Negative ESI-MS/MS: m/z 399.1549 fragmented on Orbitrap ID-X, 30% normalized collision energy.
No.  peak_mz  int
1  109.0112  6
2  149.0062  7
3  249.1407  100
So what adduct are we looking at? [M-H]-
Molecular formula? C22H25FN2O2S
Write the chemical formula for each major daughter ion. 249.1407 C14H18FN2O-; 149.0062 C8H5OS-; 109.0112 C6H5S-
Name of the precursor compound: N-[(3-FLUOROPHENYL)METHYL]-3-METHYL-1-[2-(PHENYLSULFANYL)ACETYL]PIPERIDINE-3-CARBOXAMIDE
Annotated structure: CC1(C(=O)NCc2cccc(F)c2)CCCN(C(=O)CSc2ccccc2)C1
